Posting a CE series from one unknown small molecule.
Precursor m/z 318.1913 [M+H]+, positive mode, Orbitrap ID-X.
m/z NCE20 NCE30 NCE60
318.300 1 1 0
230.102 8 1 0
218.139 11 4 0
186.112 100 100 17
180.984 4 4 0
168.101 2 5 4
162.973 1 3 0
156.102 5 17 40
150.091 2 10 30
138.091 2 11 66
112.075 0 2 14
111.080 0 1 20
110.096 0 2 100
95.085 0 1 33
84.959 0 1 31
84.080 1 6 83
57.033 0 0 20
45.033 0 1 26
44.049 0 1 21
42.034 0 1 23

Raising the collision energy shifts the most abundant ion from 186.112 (C9H16NO3+) to 110.096 (C7H12N+).
Deduce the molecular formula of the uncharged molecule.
C15H27NO6
Name:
Monomethyl auristatin E intermediate-2
Structure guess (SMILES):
COCOC(C(C)C(=O)O)C1CCCN1C(=O)OC(C)(C)C
